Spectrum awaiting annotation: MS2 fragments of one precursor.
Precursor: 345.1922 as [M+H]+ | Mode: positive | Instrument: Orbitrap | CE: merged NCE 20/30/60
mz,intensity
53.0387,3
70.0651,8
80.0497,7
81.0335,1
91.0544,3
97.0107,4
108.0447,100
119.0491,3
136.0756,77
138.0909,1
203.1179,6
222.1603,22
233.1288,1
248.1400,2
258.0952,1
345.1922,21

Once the [M+H]+ adduct is accounted for, M = 345.1922 - 1.0073 = 344.1849 Da.
We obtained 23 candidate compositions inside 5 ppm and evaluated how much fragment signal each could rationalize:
C18H24N4O3 +0.2 ppm, 98%
C12H25N8O2P +3.2 ppm, 98%
C11H21FN10O2 +4.7 ppm, 98%
Coverage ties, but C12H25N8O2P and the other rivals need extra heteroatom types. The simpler C18H24N4O3 is right (+0.2 ppm; RDBE 9).
Peak-by-peak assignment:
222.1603 C12H20N3O+, loss of C6H5NO2
203.1179 C12H15N2O+, loss of C6H10N2O2
136.0756 C8H10NO+, loss of C10H15N3O2
119.0491 C8H7O+, loss of C10H18N4O2
108.0447 C6H6NO+, loss of C12H19N3O2
80.0497 C5H6N+, loss of C13H19N3O3
70.0651 C4H8N+, loss of C14H17N3O3; pyrrolinium (proline/pyrrolidine immonium)
Assign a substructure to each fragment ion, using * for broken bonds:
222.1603 *NC1CCN(Cc2ccc(OCC)nc2)C1
203.1179 *C1CCN(Cc2ccc(OCC)nc2)C1
136.0756 *Cc1ccc(OCC)nc1
70.0651 *C1CCN(*)C1
Conclusion: 3-{1-[(6-ETHOXYPYRIDIN-3-YL)METHYL]PYRROLIDIN-3-YL}-1-[(FURAN-2-YL)METHYL]UREA, C18H24N4O3, CCOc1ccc(CN2CCC(NC(=O)NCc3ccco3)C2)cn1.
